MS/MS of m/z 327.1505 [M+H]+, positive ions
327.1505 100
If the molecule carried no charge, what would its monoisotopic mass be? 326.1431. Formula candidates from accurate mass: C19H19FN2O2 (+0.5 ppm), C20H23O2P (-1.1 ppm), C12H19FN8S (-1.6 ppm), C22H18N2O (+4.0 ppm), C11H26N4O3S2 (-4.3 ppm); 21 CHNOPSFCl formulas within 5 ppm. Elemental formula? C19H19FN2O2. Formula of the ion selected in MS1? C19H20FN2O2+. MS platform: Orbitrap ID-X. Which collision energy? 20% (normalized).
